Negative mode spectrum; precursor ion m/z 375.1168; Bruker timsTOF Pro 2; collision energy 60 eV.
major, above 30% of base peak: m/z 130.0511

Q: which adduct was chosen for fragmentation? [M-H]-. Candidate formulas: C16H19F3N2O5 (-1.4 ppm), C20H25O3PS (-5.7 ppm), C9H22F2N8O2S2 (-9.2 ppm), C16H28Cl2F2OS (+9.2 ppm); 131 CHNOPSFCl formulas within 10 ppm. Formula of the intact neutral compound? C16H19F3N2O5. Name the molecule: 4-({2-methoxy-1-[3-(trifluoromethyl)phenyl]ethyl}carbamoyl)morpholine-2-carboxylic acid. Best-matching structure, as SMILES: COCC(NC(=O)N1CCOC(C(=O)O)C1)c1cccc(C(F)(F)F)c1.
